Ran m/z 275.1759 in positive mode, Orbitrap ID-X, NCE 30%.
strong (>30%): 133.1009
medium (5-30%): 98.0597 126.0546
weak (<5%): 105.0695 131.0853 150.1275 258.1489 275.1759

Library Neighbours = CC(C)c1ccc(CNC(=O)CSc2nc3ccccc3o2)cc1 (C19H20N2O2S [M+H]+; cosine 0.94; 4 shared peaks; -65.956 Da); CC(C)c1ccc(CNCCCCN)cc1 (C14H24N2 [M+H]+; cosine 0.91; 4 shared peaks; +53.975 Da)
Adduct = [M+H]+
Formula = C16H22N2O2
Fragments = 258.1489 C16H20NO2+; 133.1009 C10H13+; 126.0546 C6H8NO2+; 98.0597 C5H8NO+
Groups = amide; lactam; benzene ring
Smiles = Cc1cccc(C)c1CCNC(=O)C1CCNC(=O)C1
